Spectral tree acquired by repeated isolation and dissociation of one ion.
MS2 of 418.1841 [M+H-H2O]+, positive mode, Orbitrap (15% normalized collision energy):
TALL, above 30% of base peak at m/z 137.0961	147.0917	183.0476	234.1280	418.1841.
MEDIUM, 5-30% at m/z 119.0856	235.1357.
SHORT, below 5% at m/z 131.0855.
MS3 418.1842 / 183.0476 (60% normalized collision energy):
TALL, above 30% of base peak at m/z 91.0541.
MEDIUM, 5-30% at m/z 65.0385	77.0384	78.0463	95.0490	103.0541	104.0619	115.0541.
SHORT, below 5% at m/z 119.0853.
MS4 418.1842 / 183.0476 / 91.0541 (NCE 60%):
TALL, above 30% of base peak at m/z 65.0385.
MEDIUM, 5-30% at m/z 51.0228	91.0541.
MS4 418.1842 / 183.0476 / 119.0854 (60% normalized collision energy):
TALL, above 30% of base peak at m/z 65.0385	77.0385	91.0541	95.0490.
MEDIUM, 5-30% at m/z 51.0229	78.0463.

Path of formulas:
C26H28NO2S+, minus C17H17N gives C9H11O2S+, minus C2H4O2S gives C7H7+
C26H28NO2S+, minus C17H17N gives C9H11O2S+, minus O2S gives C9H11+
What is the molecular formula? C26H29NO3S. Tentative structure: Cc1cc(C)c(S(=O)(=O)N2CCCC2C(O)(c2ccccc2)c2ccccc2)c(C)c1.
